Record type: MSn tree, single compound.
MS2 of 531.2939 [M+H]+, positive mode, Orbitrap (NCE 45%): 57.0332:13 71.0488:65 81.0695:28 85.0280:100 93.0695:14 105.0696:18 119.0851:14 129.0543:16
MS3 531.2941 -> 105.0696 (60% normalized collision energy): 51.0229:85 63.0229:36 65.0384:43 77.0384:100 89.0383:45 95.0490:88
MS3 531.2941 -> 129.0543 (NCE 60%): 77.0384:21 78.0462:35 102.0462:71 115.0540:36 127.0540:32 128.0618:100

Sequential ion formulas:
C30H43O8+ -(C22H34O8)-> C8H9+
C30H43O8+ -(C24H34O5)-> C6H9O3+
Formula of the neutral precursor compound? C30H42O8. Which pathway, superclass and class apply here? Terpenoids > Steroids. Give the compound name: proscillaridin. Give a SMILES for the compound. o1cc(C2CCC3(O)C4CCC5=CC(OC6OC(C)C(O)C(O)C6O)CCC5(C)C4CCC23C)ccc1=O. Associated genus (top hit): Drimia.
